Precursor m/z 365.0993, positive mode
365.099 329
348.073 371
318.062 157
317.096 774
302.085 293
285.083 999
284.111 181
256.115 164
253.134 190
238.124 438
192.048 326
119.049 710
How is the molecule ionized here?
[M+H]+
Exact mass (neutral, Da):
364.0915
Formulas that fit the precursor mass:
C17H20N2O3S2 (+1.3 ppm), C11H25ClN2O5S2 (+7.4 ppm), C9H21FN4O6S2 (+9.3 ppm); 139 CHNOPSFCl formulas within 10 ppm
Top-ranked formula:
C17H20N2O3S2
Note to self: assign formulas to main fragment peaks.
317.096 C16H17N2O3S+; 285.083 C16H15NO2S+; 119.049 C8H7O+
List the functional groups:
amide; sulfonamide; thioether; benzene ring
What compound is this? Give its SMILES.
CSCc1ccc(C(=O)Nc2cc(S(N)(=O)=O)cc(C)c2C)cc1
Instrument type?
Bruker timsTOF Pro 2
CE:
20 eV
CCS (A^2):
196.3
